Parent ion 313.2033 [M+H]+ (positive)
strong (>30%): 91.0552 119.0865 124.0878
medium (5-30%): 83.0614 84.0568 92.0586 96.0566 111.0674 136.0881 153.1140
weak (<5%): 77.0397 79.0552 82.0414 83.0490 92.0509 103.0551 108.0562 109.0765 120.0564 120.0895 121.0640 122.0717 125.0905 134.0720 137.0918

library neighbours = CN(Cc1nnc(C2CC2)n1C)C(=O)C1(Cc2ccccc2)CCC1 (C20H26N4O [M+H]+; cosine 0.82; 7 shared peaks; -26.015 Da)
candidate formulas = C10H26ClFN8 (+2.3 ppm), C18H24N4O (+3.2 ppm), C10H28N6O3S (+5.3 ppm); 18 CHNOPSFCl formulas within 10 ppm
formula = C18H24N4O
fragments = 153.1140 C7H13N4+, 136.0881 C7H10N3+, 124.0878 C6H10N3+, 119.0865 C9H11+, 111.0674 C4H7N4+, 96.0566 C4H6N3+, 84.0568 C3H6N3+
rdbe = 9
smiles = CC(C)(CC(=O)NCCc1nncn1C1CC1)c1ccccc1
instrument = Bruker timsTOF Pro 2
collision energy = 60 eV
